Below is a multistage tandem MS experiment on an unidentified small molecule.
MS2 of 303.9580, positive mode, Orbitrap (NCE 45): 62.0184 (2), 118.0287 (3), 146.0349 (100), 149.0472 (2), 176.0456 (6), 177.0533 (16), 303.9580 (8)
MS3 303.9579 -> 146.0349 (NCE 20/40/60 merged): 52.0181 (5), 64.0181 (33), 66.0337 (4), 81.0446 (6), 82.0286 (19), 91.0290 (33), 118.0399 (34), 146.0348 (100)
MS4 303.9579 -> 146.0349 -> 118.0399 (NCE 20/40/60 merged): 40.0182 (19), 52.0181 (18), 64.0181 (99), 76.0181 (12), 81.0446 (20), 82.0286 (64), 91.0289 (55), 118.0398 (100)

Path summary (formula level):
C8H7IN3O2+ -(CH3IO)-> C7H4N3O+ -(CO)-> C6H4N3+
{"adduct": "[M+H]+", "formula": "C8H6IN3O2", "smiles": "COC(=O)c1cnc2n[nH]c(I)c2c1", "name": "METHYL 3-IODO-1H-PYRAZOLO[3,4-B]PYRIDINE-5-CARBOXYLATE"}
